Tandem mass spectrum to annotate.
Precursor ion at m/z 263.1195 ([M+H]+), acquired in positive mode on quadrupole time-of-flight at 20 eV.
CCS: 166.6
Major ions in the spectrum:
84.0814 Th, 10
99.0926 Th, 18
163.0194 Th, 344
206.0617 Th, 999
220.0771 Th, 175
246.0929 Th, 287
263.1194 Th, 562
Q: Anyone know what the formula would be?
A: C14H15FN2O2
Q: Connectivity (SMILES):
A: CC1CN(C(=O)c2cc3cc(F)ccc3o2)CCN1
Q: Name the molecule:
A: 1-(5-fluoro-1-benzofuran-2-carbonyl)-3-methylpiperazine
